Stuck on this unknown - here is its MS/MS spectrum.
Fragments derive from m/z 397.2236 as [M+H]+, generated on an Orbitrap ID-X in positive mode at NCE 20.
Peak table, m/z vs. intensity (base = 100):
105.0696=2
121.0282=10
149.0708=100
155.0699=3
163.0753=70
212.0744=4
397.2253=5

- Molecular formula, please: C22H28N4O3
- Structural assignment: CC(C)Oc1ccc(C(=O)N2CCN(C(=O)c3cnn4c3CCCC4)CC2)cc1
